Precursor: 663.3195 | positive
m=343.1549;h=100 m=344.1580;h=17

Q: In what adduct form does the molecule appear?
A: [2M+Na]+
Q: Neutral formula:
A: C16H21FN4O2
Q: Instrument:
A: Bruker timsTOF Pro 2
Q: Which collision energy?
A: 60 eV
Q: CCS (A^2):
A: 253.7
